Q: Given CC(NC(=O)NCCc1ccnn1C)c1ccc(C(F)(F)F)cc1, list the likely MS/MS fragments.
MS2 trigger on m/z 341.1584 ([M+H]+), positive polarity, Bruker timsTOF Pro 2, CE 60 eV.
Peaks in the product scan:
68.050:4 80.050:3 81.045:4 82.066:8 83.062:5[C4H7N2+] 94.053:2 95.061:5 97.077:16[C5H9N2+] 109.077:100[C6H9N2+] 127.036:3[C7H5F2+] 133.045:60[C9H6F+] 153.051:22[C9H7F2+] 173.058:3[C9H8F3+]
Collision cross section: 168.3
